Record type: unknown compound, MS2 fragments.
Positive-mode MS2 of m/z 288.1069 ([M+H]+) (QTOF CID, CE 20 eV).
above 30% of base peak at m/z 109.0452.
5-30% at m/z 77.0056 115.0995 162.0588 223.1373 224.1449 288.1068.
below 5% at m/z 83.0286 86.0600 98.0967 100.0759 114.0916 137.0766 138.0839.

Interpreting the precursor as [M+H]+ gives M = 288.1069 - 1.0073, i.e. 287.0996 Da.
My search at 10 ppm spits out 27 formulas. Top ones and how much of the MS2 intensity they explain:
C11H12F3N5O +0.8 ppm, 83%
C13H18FNO3S +1.7 ppm, 99%
C13H15F2NO4 +9.4 ppm, 78%
The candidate C13H18FNO3S wins on explained fragment intensity; error +1.7 ppm, RDBE 5.
Which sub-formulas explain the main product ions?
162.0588 C6H12NO2S+, loss of C7H7FO
115.0995 C6H13NO+, loss of C7H6FO2S
114.0916 C6H12NO+, loss of C7H7FO2S
109.0452 C7H6F+, loss of C6H13NO3S; fluorobenzyl
86.0600 C4H8NO+, loss of C9H11FO2S
77.0056 C2H5OS+, loss of C11H14FNO2
Fragments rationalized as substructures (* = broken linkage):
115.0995 *C(C)C(=O)NCCC
114.0916 *C(C)C(=O)NCCC
109.0452 *Cc1cccc(F)c1
86.0600 *C(=O)NCCC
The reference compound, CCCNC(=O)C(C)S(=O)(=O)Cc1cccc(F)c1, has the formula C13H18FNO3S.
